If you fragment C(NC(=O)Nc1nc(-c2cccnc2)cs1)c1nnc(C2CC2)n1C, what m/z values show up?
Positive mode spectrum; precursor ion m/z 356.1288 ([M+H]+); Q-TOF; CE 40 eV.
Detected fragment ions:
(82.0659,4.3)
(124.0876,5.5)
(136.0872,91.4)
(153.1141,9.1)
(178.0438,33.4)
(179.0932,100.0)
(204.0226,16.8)
Collision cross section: 182.7
